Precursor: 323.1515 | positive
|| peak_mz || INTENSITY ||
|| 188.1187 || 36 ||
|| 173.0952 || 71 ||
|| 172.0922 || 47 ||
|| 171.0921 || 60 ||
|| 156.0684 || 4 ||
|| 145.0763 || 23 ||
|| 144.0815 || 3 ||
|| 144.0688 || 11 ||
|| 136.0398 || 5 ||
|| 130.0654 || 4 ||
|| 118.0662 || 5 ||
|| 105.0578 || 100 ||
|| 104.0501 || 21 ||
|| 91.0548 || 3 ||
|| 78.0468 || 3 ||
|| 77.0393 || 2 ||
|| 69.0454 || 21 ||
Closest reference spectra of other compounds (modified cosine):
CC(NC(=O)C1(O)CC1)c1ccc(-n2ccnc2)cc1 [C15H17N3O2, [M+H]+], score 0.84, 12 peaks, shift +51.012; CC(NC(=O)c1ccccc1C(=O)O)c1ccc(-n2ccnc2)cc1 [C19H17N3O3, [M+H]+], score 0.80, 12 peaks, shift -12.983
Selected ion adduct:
[M+H]+
Molecular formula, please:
C18H18N4O2
Precursor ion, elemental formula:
C18H19N4O2+
Please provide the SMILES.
Cc1ccc(C(=O)NC(C)c2ccc(-n3ccnc3)cc2)c(=O)[nH]1
MS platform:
Bruker timsTOF Pro 2
CE:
60 eV
Collision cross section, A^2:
190.5
